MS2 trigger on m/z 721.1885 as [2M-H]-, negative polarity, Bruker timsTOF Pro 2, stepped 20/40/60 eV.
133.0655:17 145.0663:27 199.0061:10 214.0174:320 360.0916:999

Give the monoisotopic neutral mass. 361.0984. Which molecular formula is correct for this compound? C18H19NO5S. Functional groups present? sulfonamide; benzene ring. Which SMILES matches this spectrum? C1(CNS(=O)(=O)c2cccc3c2OCCO3)CCOc2ccccc21.
